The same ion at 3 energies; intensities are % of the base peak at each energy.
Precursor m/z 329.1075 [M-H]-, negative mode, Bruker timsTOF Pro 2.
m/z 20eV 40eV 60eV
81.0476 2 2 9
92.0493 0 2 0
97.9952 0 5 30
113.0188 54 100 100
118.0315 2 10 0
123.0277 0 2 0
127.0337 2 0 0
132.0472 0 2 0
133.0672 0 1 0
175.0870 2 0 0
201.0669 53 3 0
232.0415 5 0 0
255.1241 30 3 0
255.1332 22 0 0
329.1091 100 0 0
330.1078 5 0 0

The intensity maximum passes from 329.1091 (C16H17N4O2S-) at low energy to 113.0188 (C4H5N2S-) at high energy.
Can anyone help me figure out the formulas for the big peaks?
201.0669 C11H9N2O2-, 118.0315 C7H4NO-, 113.0188 C4H5N2S-, 97.9952 C3H2N2S-
Molecular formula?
C16H18N4O2S
Propose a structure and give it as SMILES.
Cn1ccnc1SCC(=O)Nc1cccc(C(=O)NC2CC2)c1
